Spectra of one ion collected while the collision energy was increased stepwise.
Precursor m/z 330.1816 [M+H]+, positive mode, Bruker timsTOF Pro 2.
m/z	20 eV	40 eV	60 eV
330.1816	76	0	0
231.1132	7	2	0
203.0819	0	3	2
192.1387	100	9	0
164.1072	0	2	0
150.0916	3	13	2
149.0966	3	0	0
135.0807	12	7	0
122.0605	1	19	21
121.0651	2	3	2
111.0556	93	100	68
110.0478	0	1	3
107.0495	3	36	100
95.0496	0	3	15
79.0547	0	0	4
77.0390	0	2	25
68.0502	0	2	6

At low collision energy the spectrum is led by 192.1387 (C12H18NO+); at high energy, 107.0495 (C7H7O+) takes over.
fragments	192.1387 C12H18NO+, 150.0916 C9H12NO+, 135.0807 C9H11O+, 111.0556 C5H7N2O+, 107.0495 C7H7O+, 95.0496 C6H7O+, 77.0390 C6H5+
formula	C18H23N3O3
smiles	CCOc1ccc(CN(C(=O)c2ccnc(OC)n2)C(C)C)cc1
